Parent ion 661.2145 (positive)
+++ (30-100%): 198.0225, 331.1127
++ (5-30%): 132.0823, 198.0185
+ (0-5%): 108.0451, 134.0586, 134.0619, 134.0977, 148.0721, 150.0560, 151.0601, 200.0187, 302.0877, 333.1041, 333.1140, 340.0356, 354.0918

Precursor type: [2M+H]+
Exact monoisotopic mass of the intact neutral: 330.1038
Based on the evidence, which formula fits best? C17H18N2O3S
Assigned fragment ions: 198.0225 C8H8NO3S+; 134.0977 C9H12N+; 132.0823 C9H10N+
Tentative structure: CC(=O)Nc1ccc(S(=O)(=O)N2CCCc3ccccc32)cc1
Which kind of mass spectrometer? Bruker timsTOF Pro 2
CE: 40 eV
Collision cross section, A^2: 242.6
